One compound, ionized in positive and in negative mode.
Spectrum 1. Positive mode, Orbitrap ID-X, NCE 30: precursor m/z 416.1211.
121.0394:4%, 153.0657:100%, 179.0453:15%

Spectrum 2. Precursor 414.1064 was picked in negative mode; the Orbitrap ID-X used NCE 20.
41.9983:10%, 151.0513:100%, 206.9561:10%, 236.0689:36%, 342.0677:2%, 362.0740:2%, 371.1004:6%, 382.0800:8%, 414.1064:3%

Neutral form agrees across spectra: 415.1138 from 416.1211 as [M+H]+, 415.1137 from 414.1064 as [M-H]-.
Question: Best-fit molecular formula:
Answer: C21H16F3N3O3
Question: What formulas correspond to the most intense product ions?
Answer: from the [M+H]+ precursor, 179.0453 C8H7N2O3+; 153.0657 C7H9N2O2+; 121.0394 C6H5N2O+
Question: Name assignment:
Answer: S1P1 Agonist III
Question: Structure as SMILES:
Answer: COc1ccncc1C(=O)NC(=O)Nc1ccc(-c2ccccc2)c(C(F)(F)F)c1
